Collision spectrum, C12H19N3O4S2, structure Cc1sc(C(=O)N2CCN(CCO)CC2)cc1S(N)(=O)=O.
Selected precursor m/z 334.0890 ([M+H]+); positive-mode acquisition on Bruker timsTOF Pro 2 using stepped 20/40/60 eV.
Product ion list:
334.0892 (100) = C12H20N3O4S2+, 291.0477 (13) = C10H15N2O4S2+, 273.0367 (5) = C10H13N2O3S2+, 248.0081 (4), 247.0212 (5) = C8H11N2O3S2+, 203.9791 (65) = C6H6NO3S2+, 186.9528 (31) = C6H3O3S2+, 158.9577 (5) = C5H3O2S2+, 157.9499 (4), 138.9858 (3), 122.9905 (4) = C6H3OS+, 113.1082 (4) = C6H13N2+, 94.9956 (32) = C5H3S+
